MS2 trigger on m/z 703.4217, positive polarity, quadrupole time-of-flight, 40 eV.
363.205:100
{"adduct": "[2M+Na]+", "formula": "C21H28N2O2"}
